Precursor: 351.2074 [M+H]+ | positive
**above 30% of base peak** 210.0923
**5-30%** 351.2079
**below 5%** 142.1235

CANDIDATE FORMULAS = C9H25F3N8O3 (-0.1 ppm), C17H29F3N2S (-0.7 ppm), C22H26N2O2 (+2.0 ppm), C17H26F4N2O (+5.7 ppm); 33 CHNOPSFCl formulas within 10 ppm
FORMULA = C22H26N2O2
FRAGMENTS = 210.0923 C14H12NO+, 142.1235 C8H16NO+
GROUPS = amide, aniline nitrogen, benzene ring, pyrrolidine
SMILES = Cc1ccc(Nc2ccccc2C(=O)N2CCC3(CCCOC3)C2)cc1
NAME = 4-methyl-N-(2-{7-oxa-2-azaspiro[4.5]decane-2-carbonyl}phenyl)aniline
INSTRUMENT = Bruker timsTOF Pro 2
COLLISION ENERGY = 20 eV
CCS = 184.5
